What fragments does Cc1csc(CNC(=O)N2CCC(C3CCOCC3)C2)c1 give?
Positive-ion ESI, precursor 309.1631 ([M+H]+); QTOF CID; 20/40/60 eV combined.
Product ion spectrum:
182.1186 999 C10H16NO2+
111.0267 337 C6H7S+
211.1446 82 C11H19N2O2+
93.0704 40 C7H9+
95.0860 38 C7H11+
77.0391 32 C6H5+
152.1074 30 C9H14NO+
79.0546 27 C6H7+
156.1387 25 C9H18NO+
309.1636 24 C16H25N2O2S+
164.1074 24 C10H14NO+
